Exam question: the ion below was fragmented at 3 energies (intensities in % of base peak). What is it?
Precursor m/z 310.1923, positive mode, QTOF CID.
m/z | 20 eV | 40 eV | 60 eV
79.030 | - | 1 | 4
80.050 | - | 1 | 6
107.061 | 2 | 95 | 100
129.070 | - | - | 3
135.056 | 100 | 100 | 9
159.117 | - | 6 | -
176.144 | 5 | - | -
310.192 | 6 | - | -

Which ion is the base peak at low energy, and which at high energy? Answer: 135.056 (C7H7N2O+) and 107.061 (C6H7N2+), respectively.
1. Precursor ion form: [M+H]+
2. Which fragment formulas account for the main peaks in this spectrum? 135.056 C7H7N2O+, 107.061 C6H7N2+
3. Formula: C19H23N3O
4. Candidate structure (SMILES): Cc1ccc(C2CCCN2C(=O)CCc2ncccn2)cc1C
